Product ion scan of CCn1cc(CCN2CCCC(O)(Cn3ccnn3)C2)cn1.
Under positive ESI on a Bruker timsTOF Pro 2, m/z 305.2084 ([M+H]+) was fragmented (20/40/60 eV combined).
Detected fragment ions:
mass = [123.092, 305.209, 95.061, 218.165, 236.176, 110.097, 220.181, 68.050, 128.108]
h = [100.0, 62.3, 57.1, 8.5, 8.2, 7.6, 5.2, 4.0, 2.0]
ann = ["C7H11N2+", "C15H25N6O+", "C5H7N2+", "C13H20N3+", "C13H22N3O+", "C7H12N+", "C13H22N3+", "C4H6N+", "C7H14NO+"]
